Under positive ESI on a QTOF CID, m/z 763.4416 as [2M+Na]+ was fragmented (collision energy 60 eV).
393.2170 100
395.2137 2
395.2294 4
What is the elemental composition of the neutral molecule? C22H30N2O3.
